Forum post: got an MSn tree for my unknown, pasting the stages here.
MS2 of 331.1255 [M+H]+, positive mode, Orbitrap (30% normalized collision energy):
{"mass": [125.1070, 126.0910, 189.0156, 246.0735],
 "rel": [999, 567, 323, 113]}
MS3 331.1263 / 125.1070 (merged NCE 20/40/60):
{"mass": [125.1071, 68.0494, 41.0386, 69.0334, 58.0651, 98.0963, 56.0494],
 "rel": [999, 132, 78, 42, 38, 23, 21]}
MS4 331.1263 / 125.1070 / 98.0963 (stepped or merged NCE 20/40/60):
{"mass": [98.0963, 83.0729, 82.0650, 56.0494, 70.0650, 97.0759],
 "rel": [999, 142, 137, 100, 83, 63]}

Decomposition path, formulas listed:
C15H18F3N2O3+, minus C8H5F3O3 gives C7H13N2+, minus CHN gives C6H12N+
Formula: C15H17F3N2O3
Smiles: CC(CN1CCCC1=O)NC(=O)c1ccc(OC(F)(F)F)cc1
